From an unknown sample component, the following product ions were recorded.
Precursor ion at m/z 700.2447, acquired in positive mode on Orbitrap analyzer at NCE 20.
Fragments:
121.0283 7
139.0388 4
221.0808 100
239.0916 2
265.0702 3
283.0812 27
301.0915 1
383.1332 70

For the [M+NH4]+ case the neutral comes to 700.2447 - 18.0338 = 682.2109 Da.
Against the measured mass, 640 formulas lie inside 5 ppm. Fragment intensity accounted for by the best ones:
C33H35FN4O9S 0.0 ppm, 100%
C31H38O17 0.0 ppm, 100%
C38H35ClF4O5 -0.1 ppm, 100%
C27H34F4N4O12 -0.1 ppm, 100%
C37H35F4O6P +0.2 ppm, 100%
Candidate C31H38O17 preferred (0.0 ppm, RDBE 13); candidates such as C38H35ClF4O5 achieve the same coverage only with more heteroatom kinds.
Assigned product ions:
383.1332 C18H23O9+, loss of C13H19NO8
283.0812 C13H15O7+, loss of C18H27NO10
221.0808 C12H13O4+, loss of C19H29NO13
139.0388 C7H7O3+, loss of C24H35NO14
121.0283 C7H5O2+, loss of C24H37NO15
Annotation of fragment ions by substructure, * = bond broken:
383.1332 *C1(CO)OC(CO)C(O)C1OC(=O)C=Cc1cc(OC)c(OC)c(OC)c1
283.0812 *C1OC(COC(=O)c2ccc(O)cc2)C(O)C(O)C1O
221.0808 *C(=O)C=Cc1cc(OC)c(OC)c(OC)c1
139.0388 *OC(=O)c1ccc(O)cc1
Which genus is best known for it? Polygala
Pretty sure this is Tenuifoliside A, C31H38O17, SMILES COc1cc(C=CC(=O)OC2C(O)C(CO)OC2(CO)OC2OC(COC(=O)c3ccc(O)cc3)C(O)C(O)C2O)cc(OC)c1OC.
